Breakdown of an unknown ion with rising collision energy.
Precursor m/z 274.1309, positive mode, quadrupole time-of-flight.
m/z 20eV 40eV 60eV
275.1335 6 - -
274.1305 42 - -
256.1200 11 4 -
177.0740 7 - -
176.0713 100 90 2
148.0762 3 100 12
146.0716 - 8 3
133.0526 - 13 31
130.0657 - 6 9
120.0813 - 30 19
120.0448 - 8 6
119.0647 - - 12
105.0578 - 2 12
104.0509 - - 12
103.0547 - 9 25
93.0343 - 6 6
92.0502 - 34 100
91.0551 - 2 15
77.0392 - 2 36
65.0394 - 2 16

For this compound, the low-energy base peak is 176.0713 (C10H10NO2+) and the high-energy base peak is 92.0502 (C6H6N+).
Adduct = [M+H]+
Fragments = 256.1200 C13H14N5O+; 176.0713 C10H10NO2+; 148.0762 C9H10NO+; 120.0813 C8H10N+; 105.0578 C7H7N+; 104.0509 C7H6N+; 92.0502 C6H6N+; 77.0392 C6H5+
Formula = C13H15N5O2
Smiles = CCC(=O)Nc1cccc(C(=O)Nc2ncnn2C)c1
